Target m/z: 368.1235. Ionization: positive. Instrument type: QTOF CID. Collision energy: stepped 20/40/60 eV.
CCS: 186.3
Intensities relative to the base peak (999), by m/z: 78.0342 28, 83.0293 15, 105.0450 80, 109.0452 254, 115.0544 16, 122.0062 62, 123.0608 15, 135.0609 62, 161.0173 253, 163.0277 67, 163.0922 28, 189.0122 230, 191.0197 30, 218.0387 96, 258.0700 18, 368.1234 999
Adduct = [M+H]+
Neutral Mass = 367.1155
Candidate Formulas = C20H18FN3OS (+2.1 ppm), C11H19ClFN7O4 (-2.4 ppm), C13H23Cl2N5O3 (-4.3 ppm), C12H25F3NO4PS (-8.7 ppm); 107 CHNOPSFCl formulas within 10 ppm
Formula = C20H18FN3OS
Groups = amide; benzene ring; pyridine; pyrrolidine; thiazole; aryl fluoride
Smiles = O=C(c1cnc(-c2ccccn2)s1)N1CCC(Cc2ccc(F)cc2)C1
